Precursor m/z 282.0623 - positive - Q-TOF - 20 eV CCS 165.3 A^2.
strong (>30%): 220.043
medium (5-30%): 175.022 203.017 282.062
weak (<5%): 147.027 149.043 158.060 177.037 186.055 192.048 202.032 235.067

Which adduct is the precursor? [M+H]+
What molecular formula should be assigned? C13H15NO2S2
Which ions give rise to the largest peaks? 235.067 C12H13NO2S+, 220.043 C11H10NO2S+, 203.017 C11H7O2S+, 202.032 C11H8NOS+, 192.048 C10H10NOS+, 175.022 C10H7OS+
rdbe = 7
functional_groups: alcohol; methoxy; thioether; benzene ring
Structure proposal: COc1nsc(CO)c1-c1cccc(CSC)c1
